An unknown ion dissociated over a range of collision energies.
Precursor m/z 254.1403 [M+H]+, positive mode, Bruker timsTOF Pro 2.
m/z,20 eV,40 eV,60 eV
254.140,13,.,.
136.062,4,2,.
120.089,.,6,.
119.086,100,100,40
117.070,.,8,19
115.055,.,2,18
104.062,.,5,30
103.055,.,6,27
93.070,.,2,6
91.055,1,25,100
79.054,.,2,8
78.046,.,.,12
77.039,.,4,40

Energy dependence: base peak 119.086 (C9H11+) at low CE -> 91.055 (C7H7+) at high CE.
{"fragments": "119.086 C9H11+; 117.070 C9H9+; 104.062 C8H8+; 103.055 C8H7+; 91.055 C7H7+; 77.039 C6H5+", "formula": "C14H15N5", "smiles": "Cc1ccc(C)c(Cn2cnc3c(N)ncnc32)c1", "name": "9-[(2,5-dimethylphenyl)methyl]-9H-purin-6-amine"}
